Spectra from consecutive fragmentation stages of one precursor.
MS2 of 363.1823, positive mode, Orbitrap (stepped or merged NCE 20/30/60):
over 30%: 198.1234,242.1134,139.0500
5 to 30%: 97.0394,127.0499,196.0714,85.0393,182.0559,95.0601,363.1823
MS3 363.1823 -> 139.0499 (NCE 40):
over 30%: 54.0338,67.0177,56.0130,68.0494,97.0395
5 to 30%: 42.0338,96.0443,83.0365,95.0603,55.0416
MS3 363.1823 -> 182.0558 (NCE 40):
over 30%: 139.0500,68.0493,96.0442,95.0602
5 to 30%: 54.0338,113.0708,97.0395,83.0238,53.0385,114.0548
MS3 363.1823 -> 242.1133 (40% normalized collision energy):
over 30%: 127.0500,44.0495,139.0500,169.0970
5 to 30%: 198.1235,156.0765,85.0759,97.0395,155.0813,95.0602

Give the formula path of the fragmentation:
C18H24FN4O3+ -(C12H17FN2O)-> C6H7N2O2+
C18H24FN4O3+ -(C11H16FN)-> C7H8N3O3+
{"adduct": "[M+H]+", "formula": "C18H23FN4O3", "smiles": "CCc1ccc(NC(=O)N2CCC3(C2)NC(=O)N(C(C)C)C3=O)cc1F"}
